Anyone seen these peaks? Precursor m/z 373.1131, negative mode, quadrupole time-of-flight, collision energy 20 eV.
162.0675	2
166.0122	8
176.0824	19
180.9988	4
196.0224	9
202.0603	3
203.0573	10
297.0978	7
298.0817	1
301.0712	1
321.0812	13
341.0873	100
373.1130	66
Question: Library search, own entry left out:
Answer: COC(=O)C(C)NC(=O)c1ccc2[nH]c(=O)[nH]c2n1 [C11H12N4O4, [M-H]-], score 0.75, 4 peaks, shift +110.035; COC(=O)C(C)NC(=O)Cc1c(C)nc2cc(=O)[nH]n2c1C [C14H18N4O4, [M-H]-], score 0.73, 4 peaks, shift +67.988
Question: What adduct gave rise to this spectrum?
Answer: [M-H]-
Question: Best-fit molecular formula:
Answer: C15H17F3N4O4
Question: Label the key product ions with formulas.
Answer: 341.0873 C14H12F3N4O3-; 297.0978 C13H12F3N4O-; 203.0573 C9H7N4O2-; 196.0224 C6H5F3NO3-; 176.0824 C9H10N3O-; 166.0122 C5H3F3NO2-
Question: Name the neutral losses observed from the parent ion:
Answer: CH4O (methanol) to 341.0873
Question: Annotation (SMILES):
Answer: COC(=O)C(CC(F)(F)F)NC(=O)Cc1c(C)nc2cc(=O)[nH]n2c1C
